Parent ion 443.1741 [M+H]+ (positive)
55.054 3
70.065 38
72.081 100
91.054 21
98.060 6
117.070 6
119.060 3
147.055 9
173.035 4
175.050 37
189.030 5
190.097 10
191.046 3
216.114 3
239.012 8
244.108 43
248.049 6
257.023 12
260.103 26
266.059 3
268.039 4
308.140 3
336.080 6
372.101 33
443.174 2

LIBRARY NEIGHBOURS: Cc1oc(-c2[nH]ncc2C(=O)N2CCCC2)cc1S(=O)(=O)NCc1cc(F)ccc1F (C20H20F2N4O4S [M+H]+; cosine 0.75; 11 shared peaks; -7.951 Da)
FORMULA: C22H26N4O4S
SMILES: C1CCN(C(=O)c2cn[nH]c2-c2cc(S(=O)(=O)NCCCc3ccccc3)c(C)o2)C1
NAME: 2-METHYL-N-(3-PHENYLPROPYL)-5-[4-(PYRROLIDINE-1-CARBONYL)-1H-PYRAZOL-5-YL]FURAN-3-SULFONAMIDE
INSTRUMENT: Orbitrap ID-X
COLLISION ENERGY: 45% (normalized)
